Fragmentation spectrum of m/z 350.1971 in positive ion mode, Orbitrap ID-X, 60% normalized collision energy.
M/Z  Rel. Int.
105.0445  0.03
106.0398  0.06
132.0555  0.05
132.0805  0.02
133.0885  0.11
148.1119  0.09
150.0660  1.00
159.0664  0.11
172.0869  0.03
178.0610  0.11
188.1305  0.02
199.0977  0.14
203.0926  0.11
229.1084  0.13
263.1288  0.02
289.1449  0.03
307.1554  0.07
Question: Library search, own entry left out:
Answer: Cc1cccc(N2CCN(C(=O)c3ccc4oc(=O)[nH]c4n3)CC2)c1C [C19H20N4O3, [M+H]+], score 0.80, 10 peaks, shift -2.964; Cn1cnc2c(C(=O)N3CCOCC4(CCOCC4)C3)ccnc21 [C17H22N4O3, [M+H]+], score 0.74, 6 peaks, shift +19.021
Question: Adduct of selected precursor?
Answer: [M+H]+
Question: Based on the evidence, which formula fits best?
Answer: C20H23N5O
Question: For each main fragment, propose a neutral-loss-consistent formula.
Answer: 229.1084 C12H13N4O+, 203.0926 C10H11N4O+, 199.0977 C11H11N4+, 159.0664 C8H7N4+, 133.0885 C9H11N+
Question: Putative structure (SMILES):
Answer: Cc1ccc(C)c(N2CCN(C(=O)c3cc(C)n4nccc4n3)CC2)c1
Question: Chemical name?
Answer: 1-(2,5-DIMETHYLPHENYL)-4-{7-METHYLPYRAZOLO[1,5-A]PYRIMIDINE-5-CARBONYL}PIPERAZINE
